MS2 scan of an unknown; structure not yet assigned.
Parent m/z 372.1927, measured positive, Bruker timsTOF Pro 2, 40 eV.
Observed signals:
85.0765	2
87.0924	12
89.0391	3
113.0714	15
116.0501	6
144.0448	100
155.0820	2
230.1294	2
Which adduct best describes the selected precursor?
[M+H]+
Precursor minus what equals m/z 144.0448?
C11H20N2O3
Identify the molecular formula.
C20H25N3O4
Calc. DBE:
10
Write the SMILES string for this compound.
CC(C)(C)C(C(=O)O)C(=O)N1CCN(C(=O)c2cc3ccccc3[nH]2)CC1
